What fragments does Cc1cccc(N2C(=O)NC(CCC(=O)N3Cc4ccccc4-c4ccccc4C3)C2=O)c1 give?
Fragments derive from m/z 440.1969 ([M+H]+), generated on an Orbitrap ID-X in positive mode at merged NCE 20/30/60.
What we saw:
below 5%: 82.029 [C4H4NO+],279.149 [C18H19N2O+]
5-30%: 56.050 [C3H6N+],68.049 [C4H6N+],167.086 [C13H11+],178.078 [C14H10+],245.092 [C13H13N2O3+],305.129 [C19H17N2O2+],333.123 [C20H17N2O3+],440.196 [C27H26N3O3+]
above 30% of base peak: 84.044 [C4H6NO+],179.086 [C14H11+],196.112 [C14H14N+]
